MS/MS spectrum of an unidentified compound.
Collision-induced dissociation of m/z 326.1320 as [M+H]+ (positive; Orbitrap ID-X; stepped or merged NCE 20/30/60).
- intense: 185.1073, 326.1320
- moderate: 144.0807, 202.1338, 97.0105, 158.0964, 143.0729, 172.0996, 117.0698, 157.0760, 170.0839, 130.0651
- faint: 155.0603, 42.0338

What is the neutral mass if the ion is [M+H]+? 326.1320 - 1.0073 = 325.1247 Da.
Mass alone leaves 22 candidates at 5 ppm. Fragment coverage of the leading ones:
C18H19N3OS -0.5 ppm, 100%
C8H17F2N9OS +0.7 ppm, 100%
C15H20FN3O2S -4.0 ppm, 100%
C11H16FN9S +4.3 ppm, 100%
Candidates C18H19N3OS and C11H16FN9S explain the spectrum equally; C18H19N3OS is correct (-0.5 ppm, RDBE 11).
Sub-formulas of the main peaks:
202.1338 C12H16N3+, loss of C6H4OS
185.1073 C12H13N2+, loss of C6H7NOS
172.0996 C11H12N2+, loss of C7H8NOS
157.0760 C10H9N2+, loss of C8H11NOS
144.0807 C10H10N+, loss of C8H10N2OS
143.0729 C10H9N+, loss of C8H11N2OS
97.0105 C5H5S+, loss of C13H15N3O
Explained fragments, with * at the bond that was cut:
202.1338 *NCCc1ccc(-c2cnn(C)c2)cc1
185.1073 *CCc1ccc(-c2cnn(C)c2)cc1
172.0996 *Cc1ccc(-c2cnn(C)c2)cc1
157.0760 *c1ccc(-c2cnn(C)c2)cc1
Taken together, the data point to N-{2-[4-(1-methyl-1H-pyrazol-4-yl)phenyl]ethyl}-2-(thiophen-3-yl)acetamide (C18H19N3OS; Cn1cc(-c2ccc(CCNC(=O)Cc3ccsc3)cc2)cn1).
